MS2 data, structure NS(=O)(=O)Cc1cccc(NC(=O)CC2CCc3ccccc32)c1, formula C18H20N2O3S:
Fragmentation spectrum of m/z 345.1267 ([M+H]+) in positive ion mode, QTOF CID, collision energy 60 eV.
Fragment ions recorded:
Peak m/z	Int.	ion
65.0388	4	C5H5+
77.0386	9	C6H5+
79.0544	13	C6H7+
81.0701	15
91.0545	100	C7H7+
93.0574	33	C6H7N+
106.0654	14	C7H8N+
108.0808	49	C7H10N+
115.0543	35	C9H7+
117.0700	65	C9H9+
127.0545	13	C10H7+
128.0621	36	C10H8+
129.0701	48	C10H9+
131.0856	40	C10H11+
